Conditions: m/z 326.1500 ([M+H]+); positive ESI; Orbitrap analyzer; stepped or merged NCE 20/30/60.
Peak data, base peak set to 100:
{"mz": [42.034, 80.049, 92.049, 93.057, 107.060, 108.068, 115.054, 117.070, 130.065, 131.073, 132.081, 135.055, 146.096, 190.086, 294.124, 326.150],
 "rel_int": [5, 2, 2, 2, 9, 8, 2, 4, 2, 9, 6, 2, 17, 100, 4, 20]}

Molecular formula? C18H19N3O3
SMILES: O=C(OC)N1CCc2ccccc2C1C(=O)NCc1ccncc1
